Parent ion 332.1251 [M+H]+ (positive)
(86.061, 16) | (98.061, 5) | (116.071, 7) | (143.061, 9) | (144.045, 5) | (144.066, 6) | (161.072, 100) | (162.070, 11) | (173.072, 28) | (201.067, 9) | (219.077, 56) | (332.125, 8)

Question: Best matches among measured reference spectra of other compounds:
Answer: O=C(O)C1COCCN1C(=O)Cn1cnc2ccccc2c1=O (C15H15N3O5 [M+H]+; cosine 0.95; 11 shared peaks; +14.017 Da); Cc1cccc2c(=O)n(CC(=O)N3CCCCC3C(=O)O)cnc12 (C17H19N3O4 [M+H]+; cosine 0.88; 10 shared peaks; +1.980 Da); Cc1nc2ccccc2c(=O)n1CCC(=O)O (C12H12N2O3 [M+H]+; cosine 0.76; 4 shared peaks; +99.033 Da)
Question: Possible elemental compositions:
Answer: C17H13N7O (-1.0 ppm), C16H17N3O5 (+3.0 ppm), C14H22FN3OS2 (-3.0 ppm), C19H22ClNS (+5.1 ppm), C13H27ClFNOS2 (-8.6 ppm); 56 CHNOPSFCl formulas within 10 ppm
Question: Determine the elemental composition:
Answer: C16H17N3O5
Question: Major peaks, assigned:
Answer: 173.072 C10H9N2O+; 161.072 C9H9N2O+; 86.061 C4H8NO+
Question: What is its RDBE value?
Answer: 10
Question: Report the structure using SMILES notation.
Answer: Cc1cccc2c(=O)n(CC(=O)N3CCOCC3C(=O)O)cnc12
Question: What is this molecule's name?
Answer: 4-[2-(8-methyl-4-oxo-3,4-dihydroquinazolin-3-yl)acetyl]morpholine-3-carboxylic acid
Question: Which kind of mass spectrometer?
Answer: Bruker timsTOF Pro 2
Question: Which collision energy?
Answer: 40 eV
